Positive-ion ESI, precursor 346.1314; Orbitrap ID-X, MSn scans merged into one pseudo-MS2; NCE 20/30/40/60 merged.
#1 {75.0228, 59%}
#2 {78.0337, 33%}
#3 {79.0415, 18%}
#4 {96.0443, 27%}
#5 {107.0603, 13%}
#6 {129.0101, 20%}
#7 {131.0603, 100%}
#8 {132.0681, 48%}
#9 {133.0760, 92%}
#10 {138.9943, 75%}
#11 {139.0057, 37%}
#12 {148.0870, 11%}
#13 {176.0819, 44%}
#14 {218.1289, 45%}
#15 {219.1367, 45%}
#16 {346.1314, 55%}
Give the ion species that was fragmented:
[M+H]+
Possible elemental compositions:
C18H20ClN3O2 (-0.8 ppm), C15H23NO6S (-1.4 ppm), C11H19F4N5OS (-1.5 ppm), C9H24N5O5PS (+1.6 ppm); 28 CHNOPSFCl formulas within 5 ppm
What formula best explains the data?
C18H20ClN3O2
Main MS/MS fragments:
218.1289 C12H16N3O+; 176.0819 C9H10N3O+; 133.0760 C8H9N2+; 132.0681 C8H8N2+; 131.0603 C8H7N2+; 96.0443 C5H6NO+; 78.0337 C5H4N+; 75.0228 C6H3+
Write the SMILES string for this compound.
C1C(NC(=O)C(C)(C)Oc2ccc(Cl)cc2)CN1c1ccccn1
